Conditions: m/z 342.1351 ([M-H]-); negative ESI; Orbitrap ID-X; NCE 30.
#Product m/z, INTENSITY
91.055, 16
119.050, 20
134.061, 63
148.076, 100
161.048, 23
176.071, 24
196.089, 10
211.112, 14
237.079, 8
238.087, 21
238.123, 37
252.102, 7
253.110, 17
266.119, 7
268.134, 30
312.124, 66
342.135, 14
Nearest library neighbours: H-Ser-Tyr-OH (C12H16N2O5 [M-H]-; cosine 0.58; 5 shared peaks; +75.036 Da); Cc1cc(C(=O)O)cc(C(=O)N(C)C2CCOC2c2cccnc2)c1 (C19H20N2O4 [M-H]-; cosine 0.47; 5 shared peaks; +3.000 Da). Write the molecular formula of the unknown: C19H21NO5. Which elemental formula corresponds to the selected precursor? C19H20NO5-. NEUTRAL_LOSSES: CH2O (formaldehyde) to 312.124. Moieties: carboxylic acid, amide, alcohol, methoxy, benzene ring. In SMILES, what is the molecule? COc1ccc(C(CO)N(C)C(=O)c2cc(C(=O)O)ccc2C)cc1.
